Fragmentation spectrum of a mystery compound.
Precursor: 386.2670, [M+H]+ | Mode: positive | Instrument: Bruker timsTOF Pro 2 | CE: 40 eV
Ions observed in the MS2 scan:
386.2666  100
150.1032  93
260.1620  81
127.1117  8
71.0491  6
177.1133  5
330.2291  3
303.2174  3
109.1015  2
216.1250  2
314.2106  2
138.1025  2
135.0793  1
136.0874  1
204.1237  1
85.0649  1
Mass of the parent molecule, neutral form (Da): 385.2590. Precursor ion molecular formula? C20H32N7O+. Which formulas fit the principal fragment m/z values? 260.1620 C12H18N7+; 177.1133 C9H13N4+; 150.1032 C8H12N3+; 127.1117 C8H15O+; 71.0491 C4H7O+. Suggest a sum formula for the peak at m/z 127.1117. C8H15O+. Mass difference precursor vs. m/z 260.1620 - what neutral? C8H14O. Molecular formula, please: C20H31N7O. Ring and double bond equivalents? 9. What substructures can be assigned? aniline nitrogen, piperidine, pyrimidine. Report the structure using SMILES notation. CC(C)C1OCCCC1Nc1cc(N2CCCC(c3nncn3C)C2)ncn1.
